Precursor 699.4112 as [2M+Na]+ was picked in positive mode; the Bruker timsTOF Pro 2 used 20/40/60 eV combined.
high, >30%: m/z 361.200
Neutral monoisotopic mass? 338.2107
Give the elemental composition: C20H26N4O
